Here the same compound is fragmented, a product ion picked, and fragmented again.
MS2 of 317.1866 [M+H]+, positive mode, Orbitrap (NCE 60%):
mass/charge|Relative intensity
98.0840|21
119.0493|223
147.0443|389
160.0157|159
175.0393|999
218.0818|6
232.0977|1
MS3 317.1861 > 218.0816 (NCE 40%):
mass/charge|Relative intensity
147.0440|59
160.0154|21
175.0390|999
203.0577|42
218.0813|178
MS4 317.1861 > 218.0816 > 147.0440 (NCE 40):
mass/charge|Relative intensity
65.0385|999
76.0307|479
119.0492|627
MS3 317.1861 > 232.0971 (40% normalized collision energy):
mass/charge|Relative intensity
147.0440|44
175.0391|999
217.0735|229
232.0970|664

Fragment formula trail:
C18H25N2O3+ -(C6H13N)-> C12H12NO3+ -(C3H5NO)-> C9H7O2+
C18H25N2O3+ -(C5H11N)-> C13H14NO3+
FORMULA: C18H24N2O3
SMILES: COc1ccc2occ(C(=O)N3CCN(C)CC3C(C)C)c2c1
